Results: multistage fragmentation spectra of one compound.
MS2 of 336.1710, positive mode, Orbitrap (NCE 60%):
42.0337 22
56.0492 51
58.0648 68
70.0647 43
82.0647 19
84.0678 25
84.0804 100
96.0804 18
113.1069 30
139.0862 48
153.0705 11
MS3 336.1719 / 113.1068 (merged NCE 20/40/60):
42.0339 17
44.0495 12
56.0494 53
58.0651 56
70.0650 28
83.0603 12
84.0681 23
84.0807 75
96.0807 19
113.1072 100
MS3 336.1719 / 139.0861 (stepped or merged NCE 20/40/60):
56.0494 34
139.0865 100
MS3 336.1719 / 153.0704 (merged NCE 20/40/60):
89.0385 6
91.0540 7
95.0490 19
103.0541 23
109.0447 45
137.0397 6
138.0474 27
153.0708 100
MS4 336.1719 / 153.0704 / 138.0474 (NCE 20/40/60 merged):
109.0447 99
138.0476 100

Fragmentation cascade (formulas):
C17H23FN3O3+, minus C11H10FNO3 gives C6H13N2+
C17H23FN3O3+, minus C10H12FNO2 gives C7H11N2O+
1. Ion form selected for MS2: [M+H]+
2. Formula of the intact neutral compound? C17H22FN3O3
3. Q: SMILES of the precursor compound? C(=O)(NCCc1ccc(OC)c(F)c1)N1CCN(C2CC2)C(=O)C1
